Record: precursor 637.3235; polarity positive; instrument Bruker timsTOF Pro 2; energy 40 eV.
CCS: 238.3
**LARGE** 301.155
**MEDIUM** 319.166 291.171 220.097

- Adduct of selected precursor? [2M+H]+
- Neutral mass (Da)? 318.1580
- Parent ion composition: C34H45N4O8+
- What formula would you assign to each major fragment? 319.166 C17H23N2O4+, 301.155 C17H21N2O3+, 291.171 C16H23N2O3+
- m/z 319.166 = C17H23N2O4+
- Identify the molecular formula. C17H22N2O4
- Rings/DBs: 8
- List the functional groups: carboxylic acid, amide, lactam, benzene ring, piperazine
- Structural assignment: CC(C)C1C(=O)NCCN1C(=O)CCc1ccc(C(=O)O)cc1
